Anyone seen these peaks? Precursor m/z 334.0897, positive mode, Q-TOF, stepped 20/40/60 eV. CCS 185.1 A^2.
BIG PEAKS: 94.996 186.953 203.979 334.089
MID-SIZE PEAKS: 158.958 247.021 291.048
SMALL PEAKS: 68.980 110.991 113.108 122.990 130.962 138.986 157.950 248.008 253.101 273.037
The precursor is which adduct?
[M+H]+
Enter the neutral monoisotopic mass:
333.0817
What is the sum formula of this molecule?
C12H19N3O4S2
Output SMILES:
C(O)CN1CCN(C(=O)c2cc(S(N)(=O)=O)c(C)s2)CC1
